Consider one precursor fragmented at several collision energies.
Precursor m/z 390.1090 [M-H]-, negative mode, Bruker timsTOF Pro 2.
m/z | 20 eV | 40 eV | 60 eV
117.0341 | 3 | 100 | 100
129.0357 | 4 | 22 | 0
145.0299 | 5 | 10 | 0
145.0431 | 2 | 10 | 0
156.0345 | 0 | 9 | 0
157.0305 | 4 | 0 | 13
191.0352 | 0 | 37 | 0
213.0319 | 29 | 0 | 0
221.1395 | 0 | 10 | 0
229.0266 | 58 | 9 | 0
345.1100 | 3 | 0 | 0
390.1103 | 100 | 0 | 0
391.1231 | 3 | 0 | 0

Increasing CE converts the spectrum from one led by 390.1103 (C21H16N3O5-) to one led by 117.0341 (C8H5O-).
formula: C21H17N3O5
smiles: CCCOc1ccc(-c2nonc2NC(=O)c2cc3ccccc3oc2=O)cc1
